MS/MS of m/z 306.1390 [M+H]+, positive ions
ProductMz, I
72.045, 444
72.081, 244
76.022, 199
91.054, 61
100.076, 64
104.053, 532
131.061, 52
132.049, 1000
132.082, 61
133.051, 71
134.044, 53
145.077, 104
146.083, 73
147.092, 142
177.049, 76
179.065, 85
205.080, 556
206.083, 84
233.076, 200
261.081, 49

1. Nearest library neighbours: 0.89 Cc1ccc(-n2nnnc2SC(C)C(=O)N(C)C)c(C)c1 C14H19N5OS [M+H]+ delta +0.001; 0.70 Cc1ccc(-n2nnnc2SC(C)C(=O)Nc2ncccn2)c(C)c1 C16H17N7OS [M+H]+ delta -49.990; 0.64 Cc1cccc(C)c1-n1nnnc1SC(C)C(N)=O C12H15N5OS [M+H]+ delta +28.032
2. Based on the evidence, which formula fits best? C14H19N5OS
3. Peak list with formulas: 132.049 C5H10NOS+; 104.053 C4H10NS+; 100.076 C5H10NO+; 72.081 C4H10N+; 72.045 C3H6NO+
4. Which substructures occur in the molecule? amide; thioether; benzene ring
5. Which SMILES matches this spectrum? Cc1cccc(C)c1-n1nnnc1SC(C)C(=O)N(C)C
6. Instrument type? Bruker timsTOF Pro 2
7. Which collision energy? 20/40/60 eV combined
8. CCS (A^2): 166.3
